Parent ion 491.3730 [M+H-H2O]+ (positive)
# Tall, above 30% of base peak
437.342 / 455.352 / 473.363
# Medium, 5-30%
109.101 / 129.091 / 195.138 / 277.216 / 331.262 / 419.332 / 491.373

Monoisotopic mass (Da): 508.3764. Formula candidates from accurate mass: C30H52O6 (-0.2 ppm), C24H53N4O5P (+1.8 ppm), C22H50FN8O2P (-3.0 ppm); 28 CHNOPSFCl formulas within 5 ppm. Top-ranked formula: C30H52O6. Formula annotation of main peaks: 473.363 C30H49O4+, 455.352 C30H47O3+, 437.342 C30H45O2+, 195.138 C12H19O2+, 129.091 C7H13O2+. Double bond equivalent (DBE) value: 5. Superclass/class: Triterpenoids. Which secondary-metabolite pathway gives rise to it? Terpenoids; Triterpenoids; Lanostane, Tirucallane and Euphane triterpenoids. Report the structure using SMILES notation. C(CC(O)C(C)(C)O)C(CO)C1CCC2(C)C3=C(CC(O)C12C)C1(C)CC(O)C(O)C(C)(C)C1CC3. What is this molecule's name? Fasciculol C. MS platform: Orbitrap ID-X. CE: NCE 15.
